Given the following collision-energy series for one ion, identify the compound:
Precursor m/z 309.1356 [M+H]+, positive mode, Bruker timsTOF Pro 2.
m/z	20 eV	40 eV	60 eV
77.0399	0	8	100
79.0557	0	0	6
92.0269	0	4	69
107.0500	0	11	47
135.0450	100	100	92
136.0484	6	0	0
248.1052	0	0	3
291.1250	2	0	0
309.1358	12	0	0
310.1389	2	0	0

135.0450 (C8H7O2+) rules the low-energy spectrum, and 77.0399 (C6H5+) rules the high-energy one.
Write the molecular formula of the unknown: C17H16N4O2
Top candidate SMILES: COc1ccc(C(=O)Nc2ccccc2-c2nncn2C)cc1
Which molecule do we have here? 4-methoxy-N-[2-(4-methyl-4H-1,2,4-triazol-3-yl)phenyl]benzamide
